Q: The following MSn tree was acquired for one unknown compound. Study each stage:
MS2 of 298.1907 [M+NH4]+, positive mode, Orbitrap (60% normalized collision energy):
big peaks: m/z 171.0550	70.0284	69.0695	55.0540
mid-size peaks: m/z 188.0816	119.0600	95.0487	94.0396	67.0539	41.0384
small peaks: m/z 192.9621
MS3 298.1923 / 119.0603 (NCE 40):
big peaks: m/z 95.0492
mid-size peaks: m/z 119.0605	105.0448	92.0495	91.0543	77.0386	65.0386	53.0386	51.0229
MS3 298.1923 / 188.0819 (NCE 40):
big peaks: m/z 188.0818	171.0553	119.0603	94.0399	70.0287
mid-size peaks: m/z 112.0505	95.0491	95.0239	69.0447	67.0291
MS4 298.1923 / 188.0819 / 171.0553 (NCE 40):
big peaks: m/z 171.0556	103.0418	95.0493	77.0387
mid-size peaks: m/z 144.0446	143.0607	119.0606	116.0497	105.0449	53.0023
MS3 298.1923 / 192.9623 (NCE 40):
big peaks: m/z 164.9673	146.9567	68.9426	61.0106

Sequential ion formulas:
C18H24N3O+, minus C11H17NO gives C7H7N2+
Question: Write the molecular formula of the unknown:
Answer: C18H20N2O
Question: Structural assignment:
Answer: NC(C(=O)N1CCCc2ccccc2C1)c1ccccc1
